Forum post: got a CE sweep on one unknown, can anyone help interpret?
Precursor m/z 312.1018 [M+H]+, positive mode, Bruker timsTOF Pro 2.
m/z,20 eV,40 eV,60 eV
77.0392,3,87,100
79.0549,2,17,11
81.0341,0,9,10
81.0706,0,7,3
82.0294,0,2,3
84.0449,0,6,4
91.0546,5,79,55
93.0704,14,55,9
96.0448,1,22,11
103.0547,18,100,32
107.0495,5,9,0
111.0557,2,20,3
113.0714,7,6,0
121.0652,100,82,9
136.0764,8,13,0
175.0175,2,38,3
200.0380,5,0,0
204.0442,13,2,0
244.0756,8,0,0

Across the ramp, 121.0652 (C8H9O+) is the base peak at the low end and 77.0392 (C6H5+) at the high end.
Can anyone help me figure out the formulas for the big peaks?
204.0442 C6H10N3O3S+, 175.0175 C5H7N2O3S+, 136.0764 C8H10NO+, 121.0652 C8H9O+, 111.0557 C5H7N2O+, 103.0547 C8H7+, 96.0448 C5H6NO+, 93.0704 C7H9+
Formula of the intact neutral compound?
C13H17N3O4S
Elucidated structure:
Cc1cc(CNS(=O)(=O)N2CCCC2c2ccco2)on1
